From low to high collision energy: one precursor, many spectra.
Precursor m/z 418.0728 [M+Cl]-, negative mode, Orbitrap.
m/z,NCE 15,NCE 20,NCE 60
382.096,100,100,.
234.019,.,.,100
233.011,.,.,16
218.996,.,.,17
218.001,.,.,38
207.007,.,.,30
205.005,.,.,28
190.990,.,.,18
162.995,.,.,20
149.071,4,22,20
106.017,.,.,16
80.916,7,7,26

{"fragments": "382.096 C20H17ClN3O3-; 233.011 C11H6ClN2O2-; 218.001 C11H5ClNO2-; 205.005 C11H6ClO2-; 190.990 C10H4ClO2-", "formula": "C20H18ClN3O3", "smiles": "COc1ccc(-c2ccc(C=NNC(=O)CNc3ccccc3)o2)cc1Cl"}
